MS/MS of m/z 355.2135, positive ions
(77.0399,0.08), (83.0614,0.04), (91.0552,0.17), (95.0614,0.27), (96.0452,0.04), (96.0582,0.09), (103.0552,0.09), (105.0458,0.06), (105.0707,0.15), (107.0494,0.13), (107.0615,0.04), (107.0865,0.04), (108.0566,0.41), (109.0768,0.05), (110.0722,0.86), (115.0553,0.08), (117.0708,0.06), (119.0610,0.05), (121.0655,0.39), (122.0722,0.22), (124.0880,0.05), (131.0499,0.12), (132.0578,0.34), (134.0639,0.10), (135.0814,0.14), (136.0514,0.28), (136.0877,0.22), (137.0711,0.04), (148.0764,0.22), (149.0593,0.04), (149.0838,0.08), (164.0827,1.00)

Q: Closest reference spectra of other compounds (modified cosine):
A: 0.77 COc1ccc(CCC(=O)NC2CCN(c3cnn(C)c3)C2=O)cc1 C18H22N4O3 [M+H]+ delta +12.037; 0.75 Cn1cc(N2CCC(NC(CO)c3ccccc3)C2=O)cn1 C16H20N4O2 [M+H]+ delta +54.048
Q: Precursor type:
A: [M+H]+
Q: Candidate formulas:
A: C20H26N4O2 (+1.8 ppm), C20H34OS2 (+3.2 ppm), C25H26N2 (-9.5 ppm); 41 CHNOPSFCl formulas within 10 ppm
Q: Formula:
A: C20H26N4O2
Q: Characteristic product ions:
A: 91.0552 = benzyl/tropylium
Q: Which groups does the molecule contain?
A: lactam, tertiary amine, benzene ring, pyrazole
Q: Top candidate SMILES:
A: CCCOc1ccc2c(c1)CCN(C1CCN(c3cnn(C)c3)C1=O)C2
Q: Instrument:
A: Bruker timsTOF Pro 2
Q: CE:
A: 60 eV
Q: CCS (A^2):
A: 196.8
